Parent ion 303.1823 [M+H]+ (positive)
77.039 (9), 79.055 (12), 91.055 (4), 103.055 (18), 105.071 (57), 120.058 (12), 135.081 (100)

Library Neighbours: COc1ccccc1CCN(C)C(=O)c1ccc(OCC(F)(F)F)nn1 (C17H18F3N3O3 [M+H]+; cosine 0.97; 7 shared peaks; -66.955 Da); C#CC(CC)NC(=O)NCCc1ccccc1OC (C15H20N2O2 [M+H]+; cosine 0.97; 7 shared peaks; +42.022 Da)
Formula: C16H22N4O2
Precursor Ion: C16H23N4O2+
Fragments: 135.081 C9H11O+; 105.071 C8H9+; 103.055 C8H7+
Smiles: CCC(=O)Nc1nnn(CCc2ccc(OC)cc2)c1CC
Instrument: Bruker timsTOF Pro 2
Collision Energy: 40 eV
Ccs: 172.1
